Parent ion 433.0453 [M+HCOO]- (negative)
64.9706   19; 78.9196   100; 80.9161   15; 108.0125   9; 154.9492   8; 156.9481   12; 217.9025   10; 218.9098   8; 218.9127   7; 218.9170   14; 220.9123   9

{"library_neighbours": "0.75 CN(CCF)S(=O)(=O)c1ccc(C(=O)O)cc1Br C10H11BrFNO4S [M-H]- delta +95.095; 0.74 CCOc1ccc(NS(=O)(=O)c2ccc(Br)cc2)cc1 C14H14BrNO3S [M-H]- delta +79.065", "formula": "C15H21BrN2O3S", "fragments": "218.9127 C6H4BrO2S-, 217.9025 C6H3BrO2S-, 154.9492 C6H4Br-, 108.0125 C2H6NO2S-, 78.9196 Br-, 64.9706 HO2S-", "diagnostic_ions": "78.9196 = bromide", "name": "4-bromo-N-cyclohexyl-3-(dimethylsulfamoyl)benzamide", "smiles": "CN(C)S(=O)(=O)c1cc(C(=O)NC2CCCCC2)ccc1Br", "instrument": "Bruker timsTOF Pro 2", "collision_energy": "60 eV", "ccs": "189.8"}
